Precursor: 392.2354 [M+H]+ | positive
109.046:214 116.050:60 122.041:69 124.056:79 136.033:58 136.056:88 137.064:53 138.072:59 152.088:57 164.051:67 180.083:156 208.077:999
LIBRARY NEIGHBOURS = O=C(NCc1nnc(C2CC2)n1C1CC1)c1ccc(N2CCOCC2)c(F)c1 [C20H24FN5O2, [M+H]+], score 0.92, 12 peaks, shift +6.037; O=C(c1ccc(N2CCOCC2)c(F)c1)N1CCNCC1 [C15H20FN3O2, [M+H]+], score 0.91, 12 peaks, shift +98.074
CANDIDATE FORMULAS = C21H30FN3O3 (+2.6 ppm), C17H29N9S (+3.7 ppm), C18H31F6NO (-7.3 ppm); 45 CHNOPSFCl formulas within 10 ppm
FORMULA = C21H30FN3O3
PRECURSOR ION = C21H31FN3O3+
FRAGMENTS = 208.077 C11H11FNO2+; 180.083 C10H11FNO+; 164.051 C9H7FNO+; 138.072 C8H9FN+; 136.056 C8H7FN+; 124.056 C7H7FN+; 122.041 C7H5FN+; 109.046 C7H6F+
DIAGNOSTIC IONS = 109.046 = fluorobenzyl
SMILES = CC(C)N(C)C(=O)C1CCN(C(=O)c2ccc(N3CCOCC3)c(F)c2)CC1
INSTRUMENT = Bruker timsTOF Pro 2
COLLISION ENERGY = 60 eV
CCS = 200.9
